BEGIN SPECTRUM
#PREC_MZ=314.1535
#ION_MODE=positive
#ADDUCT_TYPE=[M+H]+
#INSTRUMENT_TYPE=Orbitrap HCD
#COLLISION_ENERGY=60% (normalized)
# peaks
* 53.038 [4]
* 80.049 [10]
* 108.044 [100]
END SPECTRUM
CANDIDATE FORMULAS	C14H23N3O3S (+0.7 ppm), C12H25F2N3S2 (+1.4 ppm), C22H19NO (-1.4 ppm), C12H25FNO5P (+2.5 ppm); 16 CHNOPSFCl formulas within 5 ppm
FORMULA	C14H23N3O3S
PRECURSOR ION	C14H24N3O3S+
FRAGMENTS	108.044 C6H6NO+, 80.049 C5H6N+, 53.038 C4H5+
NAME	N-{1-[(6-PROPOXYPYRIDIN-3-YL)METHYL]PYRROLIDIN-3-YL}METHANESULFONAMIDE
SMILES	CS(=O)(=O)NC1CCN(Cc2ccc(OCCC)nc2)C1
